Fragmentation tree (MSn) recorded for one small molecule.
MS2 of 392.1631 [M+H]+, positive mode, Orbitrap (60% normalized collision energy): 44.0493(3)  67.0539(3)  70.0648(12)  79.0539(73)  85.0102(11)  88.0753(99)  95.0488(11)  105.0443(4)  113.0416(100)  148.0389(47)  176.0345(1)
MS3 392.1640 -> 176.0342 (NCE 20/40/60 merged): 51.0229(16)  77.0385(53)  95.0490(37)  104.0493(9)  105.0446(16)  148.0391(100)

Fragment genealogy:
C19H26N3O4S+ -(C10H20N2OS)-> C9H6NO3+
1. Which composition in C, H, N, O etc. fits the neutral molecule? C19H25N3O4S
2. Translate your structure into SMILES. O=C(Cn1c(=O)oc2ccccc21)NCC1(N2CCOCC2)CCSCC1
